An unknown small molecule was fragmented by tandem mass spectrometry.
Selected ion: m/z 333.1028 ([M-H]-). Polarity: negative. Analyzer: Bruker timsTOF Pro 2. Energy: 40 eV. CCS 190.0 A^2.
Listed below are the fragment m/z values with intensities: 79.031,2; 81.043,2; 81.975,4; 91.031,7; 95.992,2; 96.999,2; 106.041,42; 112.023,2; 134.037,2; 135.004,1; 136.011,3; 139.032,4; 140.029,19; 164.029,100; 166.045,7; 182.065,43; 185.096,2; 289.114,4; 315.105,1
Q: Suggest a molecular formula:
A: C15H18N4O3S
Q: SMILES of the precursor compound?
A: Cn1cc(-c2nc(C(=O)NC3(C(=O)O)CCCCC3)cs2)cn1
